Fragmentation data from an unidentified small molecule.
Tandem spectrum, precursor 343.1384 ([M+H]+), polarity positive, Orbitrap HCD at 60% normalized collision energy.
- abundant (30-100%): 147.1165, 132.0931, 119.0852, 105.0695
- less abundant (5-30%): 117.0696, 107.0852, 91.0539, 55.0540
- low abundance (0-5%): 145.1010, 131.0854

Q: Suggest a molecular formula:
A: C18H19FN4S
Q: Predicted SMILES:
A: CC(C)(C)c1ccc(CSc2nnnn2-c2ccccc2F)cc1
